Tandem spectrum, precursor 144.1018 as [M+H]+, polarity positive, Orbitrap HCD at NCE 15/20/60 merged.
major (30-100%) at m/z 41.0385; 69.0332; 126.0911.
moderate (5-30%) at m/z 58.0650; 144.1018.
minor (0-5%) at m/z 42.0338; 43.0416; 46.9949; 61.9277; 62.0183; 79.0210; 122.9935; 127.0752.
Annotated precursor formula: C7H14NO2+
Fragment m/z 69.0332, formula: C4H5O+
MolecularFormula: C7H13NO2
Rings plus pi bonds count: 2
Substructures: amide; alcohol
Canonical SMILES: C=C(C)C(=O)NCC(C)O
Compound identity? N-(2-Hydroxypropyl)methacrylamide
